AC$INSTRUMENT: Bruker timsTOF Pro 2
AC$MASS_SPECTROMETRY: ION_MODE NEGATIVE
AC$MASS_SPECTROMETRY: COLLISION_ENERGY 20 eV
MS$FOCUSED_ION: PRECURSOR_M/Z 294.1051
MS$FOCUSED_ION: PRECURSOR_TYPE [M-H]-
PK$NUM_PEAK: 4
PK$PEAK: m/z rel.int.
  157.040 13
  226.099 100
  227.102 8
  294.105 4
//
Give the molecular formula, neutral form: C14H15F2N3O2
Putative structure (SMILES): n1[nH]c2ccccc2c1CC(=O)N1CCC(OC(F)F)C1
